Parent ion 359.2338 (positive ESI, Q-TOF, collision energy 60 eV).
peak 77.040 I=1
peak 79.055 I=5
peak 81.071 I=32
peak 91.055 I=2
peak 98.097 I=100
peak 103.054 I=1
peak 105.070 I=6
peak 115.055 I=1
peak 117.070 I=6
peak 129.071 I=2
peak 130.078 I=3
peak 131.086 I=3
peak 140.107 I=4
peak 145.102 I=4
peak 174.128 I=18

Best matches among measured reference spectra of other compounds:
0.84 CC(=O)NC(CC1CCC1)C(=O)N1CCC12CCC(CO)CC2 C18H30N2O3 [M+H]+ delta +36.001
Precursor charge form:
[M+H]+
Formula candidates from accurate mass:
C14H30N8OS (+0.5 ppm), C21H30N2O3 (+2.5 ppm), C11H31FN8O2S (-2.6 ppm), C16H28F2N6O (-7.7 ppm), C18H32ClFN4 (-9.6 ppm); 29 CHNOPSFCl formulas within 10 ppm
Molecular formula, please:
C21H30N2O3
Assigned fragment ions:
174.128 C12H16N+; 98.097 C6H12N+; 81.071 C6H9+
Do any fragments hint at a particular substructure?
91.055 = benzyl/tropylium
Structural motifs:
amide, alcohol, benzene ring, piperidine
Annotated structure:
c1cccc(CO)c1C1CCN(C(=O)C(NC(C)=O)C2CCCC2)CC1
